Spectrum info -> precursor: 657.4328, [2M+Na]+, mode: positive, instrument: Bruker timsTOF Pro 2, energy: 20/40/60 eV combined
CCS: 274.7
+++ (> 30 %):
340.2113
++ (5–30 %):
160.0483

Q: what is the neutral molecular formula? C17H27N5O. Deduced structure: Cn1ccnc1CNC(=O)N1CCN(C2CC3CCC2C3)CC1.
